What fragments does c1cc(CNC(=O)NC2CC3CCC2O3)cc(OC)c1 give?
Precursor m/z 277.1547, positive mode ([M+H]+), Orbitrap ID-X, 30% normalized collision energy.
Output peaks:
79.054 19 C6H7+
96.080 3 C6H10N+
97.064 14 C6H9O+
114.091 50 C6H12NO+
121.064 100 C8H9O+
277.155 7 C15H21N2O3+
